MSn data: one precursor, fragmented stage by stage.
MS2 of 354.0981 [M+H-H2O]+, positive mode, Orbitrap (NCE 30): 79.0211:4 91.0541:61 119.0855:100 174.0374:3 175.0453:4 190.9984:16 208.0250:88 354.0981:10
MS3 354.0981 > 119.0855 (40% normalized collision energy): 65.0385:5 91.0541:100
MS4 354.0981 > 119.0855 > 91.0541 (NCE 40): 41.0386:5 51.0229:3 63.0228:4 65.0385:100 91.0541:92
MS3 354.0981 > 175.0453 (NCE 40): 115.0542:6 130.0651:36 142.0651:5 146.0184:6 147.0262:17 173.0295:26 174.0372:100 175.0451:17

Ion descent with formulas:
C20H20NOS2+ -(C11H9NOS2)-> C9H11+ -(C2H4)-> C7H7+
C20H20NOS2+ -(C10H11OS)-> C10H9NS+
FORMULA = C20H21NO2S2
SMILES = CCC(C(=O)NCc1ccc(C(O)c2ccsc2)s1)c1ccccc1
